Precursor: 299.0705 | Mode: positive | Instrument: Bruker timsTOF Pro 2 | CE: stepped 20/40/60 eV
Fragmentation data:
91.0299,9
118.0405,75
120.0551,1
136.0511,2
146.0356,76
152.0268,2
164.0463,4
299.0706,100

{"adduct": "[M+H]+", "formula": "C15H11ClN4O", "name": "4-chloro-1-{3H-imidazo[4,5-b]pyridine-7-carbonyl}-2,3-dihydro-1H-indole", "smiles": "O=C(c1ccnc2[nH]cnc12)N1CCc2c(Cl)cccc21"}
